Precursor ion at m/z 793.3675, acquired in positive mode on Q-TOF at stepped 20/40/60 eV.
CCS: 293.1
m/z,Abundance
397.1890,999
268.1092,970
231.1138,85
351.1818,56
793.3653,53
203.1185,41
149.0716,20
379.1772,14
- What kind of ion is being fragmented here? [2M+H]+
- Candidate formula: C21H24N4O4
- Formula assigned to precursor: C42H49N8O8+
- Which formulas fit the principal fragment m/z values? 351.1818 C20H23N4O2+; 268.1092 C15H14N3O2+; 231.1138 C13H15N2O2+; 203.1185 C12H15N2O+
- SMILES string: O=C(Nc1cccc(C(=O)N2CCCCC2C(=O)O)c1)c1n[nH]c2c1CCCC2
- What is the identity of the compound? 1-[3-(4,5,6,7-tetrahydro-1H-indazole-3-amido)benzoyl]piperidine-2-carboxylic acid
